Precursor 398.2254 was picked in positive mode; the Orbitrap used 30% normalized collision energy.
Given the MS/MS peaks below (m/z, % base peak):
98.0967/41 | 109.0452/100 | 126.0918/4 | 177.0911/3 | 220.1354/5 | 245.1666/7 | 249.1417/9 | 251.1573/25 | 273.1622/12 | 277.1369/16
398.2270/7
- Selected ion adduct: [M+H]+
- What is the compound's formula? C23H28FN3O2
- Write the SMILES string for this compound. C1CN(C(=O)NCCc2ccccc2)CC(C)(C(=O)NCc2ccc(F)cc2)C1
- What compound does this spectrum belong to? N3-[(4-FLUOROPHENYL)METHYL]-3-METHYL-N1-(2-PHENYLETHYL)PIPERIDINE-1,3-DICARBOXAMIDE
